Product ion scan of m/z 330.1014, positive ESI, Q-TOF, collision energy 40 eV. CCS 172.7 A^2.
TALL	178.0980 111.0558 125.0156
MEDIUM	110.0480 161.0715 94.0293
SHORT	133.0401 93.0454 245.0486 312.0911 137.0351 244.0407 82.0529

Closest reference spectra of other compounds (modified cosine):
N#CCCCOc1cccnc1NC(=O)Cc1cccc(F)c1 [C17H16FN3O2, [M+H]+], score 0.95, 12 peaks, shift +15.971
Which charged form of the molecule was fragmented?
[M+H]+
Candidate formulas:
C8H18ClFN7O2P (+2.8 ppm), C17H16ClN3O2 (+3.1 ppm), C12H17Cl2N7 (+5.7 ppm), C11H16F4N3O2P (+7.6 ppm), C10H12F5N5O2 (+9.1 ppm); 59 CHNOPSFCl formulas within 10 ppm
Which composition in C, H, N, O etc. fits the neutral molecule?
C17H16ClN3O2
Exercise: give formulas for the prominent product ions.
178.0980 C9H12N3O+; 161.0715 C9H9N2O+; 133.0401 C7H5N2O+; 125.0156 C7H6Cl+; 111.0558 C5H7N2O+; 94.0293 C5H4NO+; 93.0454 C5H5N2+
Suggested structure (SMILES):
N#CCCCOc1cccnc1NC(=O)Cc1ccccc1Cl
Q: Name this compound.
2-(2-chlorophenyl)-N-[3-(3-cyanopropoxy)pyridin-2-yl]acetamide
